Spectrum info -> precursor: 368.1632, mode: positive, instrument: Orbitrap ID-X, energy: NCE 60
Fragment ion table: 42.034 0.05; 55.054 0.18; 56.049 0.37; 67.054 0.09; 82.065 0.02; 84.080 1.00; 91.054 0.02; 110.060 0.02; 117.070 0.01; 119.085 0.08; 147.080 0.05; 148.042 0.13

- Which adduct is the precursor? [M+H]+
- Neutral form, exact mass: 367.1566
- Any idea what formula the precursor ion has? C17H26N3O4S+
- Exercise: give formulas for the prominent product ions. 148.042 C5H10NO2S+; 84.080 C5H10N+; 67.054 C5H7+; 56.049 C3H6N+; 55.054 C4H7+
- Any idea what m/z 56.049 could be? C3H6N+
- Is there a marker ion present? 91.054 = benzyl/tropylium; 84.080 = tetrahydropyridinium (piperidine type)
- Molecular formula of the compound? C17H25N3O4S
- Structure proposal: c1ccc2c(c1C)OCC(NC(=O)N1CCC(S(=O)(=O)NC)CC1)C2
